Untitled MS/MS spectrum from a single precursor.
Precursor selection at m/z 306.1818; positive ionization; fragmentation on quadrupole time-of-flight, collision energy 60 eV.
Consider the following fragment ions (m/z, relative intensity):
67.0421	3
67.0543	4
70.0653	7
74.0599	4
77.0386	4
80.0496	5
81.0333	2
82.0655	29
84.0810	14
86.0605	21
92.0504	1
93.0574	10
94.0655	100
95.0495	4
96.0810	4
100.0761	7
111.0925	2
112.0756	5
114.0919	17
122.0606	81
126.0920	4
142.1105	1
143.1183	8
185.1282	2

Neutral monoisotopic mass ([M+H]+): 306.1818 - 1.0073 = 305.1745 Da
16 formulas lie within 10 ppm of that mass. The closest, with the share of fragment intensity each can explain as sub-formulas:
C9H23N9OS -0.3 ppm, 100%
C16H23N3O3 +1.9 ppm, 100%
C10H24N7O2P +5.3 ppm, 100%
C9H20FN9O2 +7.0 ppm, 100%
C11H21F2N7O -10.0 ppm, 100%
Tied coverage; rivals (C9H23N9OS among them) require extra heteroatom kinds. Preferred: C16H23N3O3, +1.9 ppm, RDBE 7.
Top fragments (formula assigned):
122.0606 C7H8NO+, loss of C9H16N2O2
114.0919 C6H12NO+, loss of C10H12N2O2
94.0655 C6H8N+, loss of C10H16N2O3
86.0605 C4H8NO+, loss of C12H16N2O2
82.0655 C5H8N+, loss of C11H16N2O3
Cleaved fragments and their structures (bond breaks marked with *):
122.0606 *Cc1nc(C)ccc1O
94.0655 *c1ccc(C)nc1*
86.0605 *CCN(*)C(C)=O
Structure: CC(=O)N1CCOC2CCN(Cc3nc(C)ccc3O)CC21 (C16H23N3O3).
This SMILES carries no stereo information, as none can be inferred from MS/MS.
